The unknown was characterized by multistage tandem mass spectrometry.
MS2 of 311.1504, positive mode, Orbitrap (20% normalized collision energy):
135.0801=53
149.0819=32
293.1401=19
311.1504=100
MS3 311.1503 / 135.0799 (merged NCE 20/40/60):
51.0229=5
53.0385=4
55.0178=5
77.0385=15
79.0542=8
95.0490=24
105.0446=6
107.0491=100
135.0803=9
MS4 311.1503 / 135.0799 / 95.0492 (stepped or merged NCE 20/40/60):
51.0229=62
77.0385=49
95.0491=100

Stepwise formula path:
C17H19N4O2+, minus C8H8N4O gives C9H11O+, minus C3H4 gives C6H7O+
1. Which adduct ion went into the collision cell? [M+H]+
2. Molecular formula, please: C17H18N4O2
3. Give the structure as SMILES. CCOc1ccc(CC(=O)Nc2cccn3nc(C)nc23)cc1
4. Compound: 2-(4-ETHOXYPHENYL)-N-{2-METHYL-[1,2,4]TRIAZOLO[1,5-A]PYRIDIN-8-YL}ACETAMIDE
